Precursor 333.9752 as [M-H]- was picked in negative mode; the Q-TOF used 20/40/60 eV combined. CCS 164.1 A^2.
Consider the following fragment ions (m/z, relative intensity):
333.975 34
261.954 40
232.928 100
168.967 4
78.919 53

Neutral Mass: 334.9827
Fragments: 261.954 C8H9BrNO2S-; 232.928 C7H6BrO2S-; 168.967 C7H6Br-; 78.919 Br-
Diagnostic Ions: 78.919 = bromide
Formula: C11H14BrNO4S
Rdbe: 5
Groups: carboxylic acid; sulfonamide; benzene ring; aryl bromide
Smiles: Cc1cc(Br)cc(S(=O)(=O)N(C)C(C)C(=O)O)c1
